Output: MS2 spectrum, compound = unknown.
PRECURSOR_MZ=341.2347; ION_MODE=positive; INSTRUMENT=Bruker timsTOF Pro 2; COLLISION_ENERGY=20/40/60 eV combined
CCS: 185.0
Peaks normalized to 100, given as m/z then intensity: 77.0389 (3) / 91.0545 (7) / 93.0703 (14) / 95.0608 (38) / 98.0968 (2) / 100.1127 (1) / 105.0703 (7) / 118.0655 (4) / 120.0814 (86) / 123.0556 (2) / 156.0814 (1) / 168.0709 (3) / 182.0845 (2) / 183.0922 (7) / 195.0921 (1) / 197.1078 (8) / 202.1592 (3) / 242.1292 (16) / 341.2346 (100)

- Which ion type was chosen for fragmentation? [M+H]+
- What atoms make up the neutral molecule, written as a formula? C20H28N4O
- What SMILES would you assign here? n1cc(CC(=O)NCc2ccccc2CN2CCCCCC2)cn1C
- Compound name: N-({2-[(azepan-1-yl)methyl]phenyl}methyl)-2-(1-methyl-1H-pyrazol-4-yl)acetamide
